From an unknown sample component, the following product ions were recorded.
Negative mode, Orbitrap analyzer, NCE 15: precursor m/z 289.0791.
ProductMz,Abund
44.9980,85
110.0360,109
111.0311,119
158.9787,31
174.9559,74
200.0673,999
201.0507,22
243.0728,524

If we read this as [M+HCOO]-, the neutral should be 289.0791 - 44.9982 = 244.0809 Da.
Accurate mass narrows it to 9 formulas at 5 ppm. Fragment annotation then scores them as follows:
C8H12N4O5 +0.5 ppm, 95%
C7H18FN2O2PS -0.7 ppm, 82%
C8H18ClFN2OS -1.4 ppm, 82%
C6H14F2N4O2S +1.4 ppm, 83%
C9H8N8O -5.0 ppm, 67%
best_formula=C8H12N4O5 ppm_error=+0.5 rdbe=5
Going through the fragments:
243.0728 C8H11N4O5-, loss of formic acid from the adduct (CH2O2)
200.0673 C7H10N3O4-, loss of C2H3NO3
111.0311 C3H3N4O-, loss of C6H10O6
110.0360 C4H4N3O-, loss of C5H9NO6
npclassifier: Carbohydrates; Nucleosides; Purine nucleos(t)ides
Identified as 5-azacytidine (C8H12N4O5); SMILES: Nc1ncn(C2OC(CO)C(O)C2O)c(=O)n1
This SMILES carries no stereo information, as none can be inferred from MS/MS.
